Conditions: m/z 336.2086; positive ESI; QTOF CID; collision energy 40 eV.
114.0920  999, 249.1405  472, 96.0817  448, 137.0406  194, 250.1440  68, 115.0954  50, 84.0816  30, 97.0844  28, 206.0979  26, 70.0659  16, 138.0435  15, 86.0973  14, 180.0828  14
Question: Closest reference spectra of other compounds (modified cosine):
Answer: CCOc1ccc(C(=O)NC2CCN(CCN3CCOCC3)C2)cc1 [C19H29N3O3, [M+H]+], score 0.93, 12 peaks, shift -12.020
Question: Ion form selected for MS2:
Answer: [M+H]+
Question: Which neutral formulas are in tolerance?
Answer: C11H26FN9S (-0.8 ppm), C18H26FN3O2 (+1.2 ppm), C15H27F2N3O3 (-2.2 ppm), C13H29N5O3S (+6.6 ppm); 19 CHNOPSFCl formulas within 10 ppm
Question: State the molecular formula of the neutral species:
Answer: C18H26FN3O2
Question: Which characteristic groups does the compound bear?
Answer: amide; tertiary amine; benzene ring; morpholine; pyrrolidine; aryl fluoride
Question: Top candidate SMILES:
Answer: Cc1ccc(F)c(C(=O)NC2CCN(CCN3CCOCC3)C2)c1
